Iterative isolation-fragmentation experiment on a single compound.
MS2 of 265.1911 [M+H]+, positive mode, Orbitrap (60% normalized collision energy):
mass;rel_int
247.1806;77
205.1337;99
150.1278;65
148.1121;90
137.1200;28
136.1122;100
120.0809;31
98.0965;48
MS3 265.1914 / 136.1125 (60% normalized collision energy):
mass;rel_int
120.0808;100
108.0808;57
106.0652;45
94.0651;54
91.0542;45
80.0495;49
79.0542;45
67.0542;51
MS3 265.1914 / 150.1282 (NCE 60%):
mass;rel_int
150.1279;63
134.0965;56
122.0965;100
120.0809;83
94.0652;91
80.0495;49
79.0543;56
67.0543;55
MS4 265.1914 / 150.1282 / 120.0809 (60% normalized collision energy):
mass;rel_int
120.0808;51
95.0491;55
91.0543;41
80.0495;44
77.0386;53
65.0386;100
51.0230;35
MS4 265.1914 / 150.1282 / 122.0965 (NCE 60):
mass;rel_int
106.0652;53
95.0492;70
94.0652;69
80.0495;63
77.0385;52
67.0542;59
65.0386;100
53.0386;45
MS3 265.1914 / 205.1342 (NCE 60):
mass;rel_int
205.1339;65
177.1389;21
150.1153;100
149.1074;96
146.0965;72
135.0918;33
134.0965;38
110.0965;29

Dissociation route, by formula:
C15H25N2O2+, minus C6H11NO2 gives C9H14N+
C15H25N2O2+, minus C5H9NO2 gives C10H16N+, minus C2H6 gives C8H10N+
C15H25N2O2+, minus C5H9NO2 gives C10H16N+, minus C2H4 gives C8H12N+
C15H25N2O2+, minus C3H8O gives C12H17N2O+
Formula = C15H24N2O2
Smiles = C1C2CCC[N+]3([O-])CCCC(C4CCCC(=O)N14)C23
Name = Oxymatrine
Reported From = Sophora flavescens, Sophora tonkinensis and others
